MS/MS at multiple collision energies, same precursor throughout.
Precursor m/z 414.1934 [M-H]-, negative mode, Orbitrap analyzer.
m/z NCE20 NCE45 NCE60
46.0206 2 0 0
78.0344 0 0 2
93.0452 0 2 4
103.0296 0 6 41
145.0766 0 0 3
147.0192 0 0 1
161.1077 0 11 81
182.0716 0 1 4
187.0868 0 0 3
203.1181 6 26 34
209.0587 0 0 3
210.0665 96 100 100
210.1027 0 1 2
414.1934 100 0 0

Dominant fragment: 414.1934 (C24H24N5O2-) at low energy, 210.0665 (C12H8N3O-) at high energy.
{"formula": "C24H25N5O2", "smiles": "CC(=O)N1CC(C)(C)c2ccc(NC(=O)c3cccnc3NCc3ccncc3)cc21"}
